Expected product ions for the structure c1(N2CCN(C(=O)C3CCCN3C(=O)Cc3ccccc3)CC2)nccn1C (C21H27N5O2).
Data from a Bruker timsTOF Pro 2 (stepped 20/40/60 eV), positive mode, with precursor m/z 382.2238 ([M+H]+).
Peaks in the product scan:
mz: 70.0656 I: 42 assignment: C4H8N+, mz: 91.0545 I: 8 assignment: C7H7+, mz: 167.1293 I: 28 assignment: C8H15N4+, mz: 188.1072 I: 19 assignment: C12H14NO+, mz: 216.1022 I: 7 assignment: C13H14NO2+, mz: 264.1825 I: 4 assignment: C13H22N5O+, mz: 382.2243 I: 100 assignment: C21H28N5O2+
CCS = 185.8
